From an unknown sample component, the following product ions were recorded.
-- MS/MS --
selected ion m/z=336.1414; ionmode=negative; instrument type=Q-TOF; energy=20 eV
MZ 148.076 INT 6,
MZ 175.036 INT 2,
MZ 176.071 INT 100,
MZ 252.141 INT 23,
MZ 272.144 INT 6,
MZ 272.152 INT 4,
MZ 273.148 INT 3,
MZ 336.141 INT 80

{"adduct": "[M-H]-", "formula": "C18H21F2NO3", "smiles": "O=C(O)C1Cc2ccccc2CN1C(=O)CC1CCCCC1(F)F", "name": "(3S)-2-[2-(2,2-difluorocyclohexyl)acetyl]-1,2,3,4-tetrahydroisoquinoline-3-carboxylic acid"}
